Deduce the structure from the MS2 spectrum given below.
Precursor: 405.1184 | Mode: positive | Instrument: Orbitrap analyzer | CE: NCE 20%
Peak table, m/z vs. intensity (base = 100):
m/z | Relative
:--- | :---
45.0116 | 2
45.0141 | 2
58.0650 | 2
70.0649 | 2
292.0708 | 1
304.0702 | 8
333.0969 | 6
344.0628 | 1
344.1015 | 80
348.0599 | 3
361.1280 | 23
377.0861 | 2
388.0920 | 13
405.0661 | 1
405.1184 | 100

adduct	[M+H]+
precursor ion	C19H16F3N4O3+
formula	C19H15F3N4O3
rdbe	13
class	Diazanaphthalenes / Naphthyridines
groups	carboxylic acid, primary amine, aniline nitrogen, benzene ring, pyridine, pyrrolidine, aryl fluoride
smiles	NC1CCN(c2nc3c(cc2F)c(=O)c(C(=O)O)cn3-c2ccc(F)cc2F)C1
name	Tosufloxacin
